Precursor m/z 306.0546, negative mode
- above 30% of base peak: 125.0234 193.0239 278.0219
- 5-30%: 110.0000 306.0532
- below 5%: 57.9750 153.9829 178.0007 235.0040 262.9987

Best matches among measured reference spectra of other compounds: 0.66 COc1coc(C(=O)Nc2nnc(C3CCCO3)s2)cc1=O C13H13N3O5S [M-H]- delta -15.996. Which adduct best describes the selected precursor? [M-H]-. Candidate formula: C13H13N3O4S. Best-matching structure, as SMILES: COc1coc(C(=O)Nc2nnc(C3CCC3)s2)cc1=O. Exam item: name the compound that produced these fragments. N-(5-cyclobutyl-1,3,4-thiadiazol-2-yl)-5-methoxy-4-oxo-4H-pyran-2-carboxamide. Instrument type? Orbitrap ID-X. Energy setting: NCE 30.
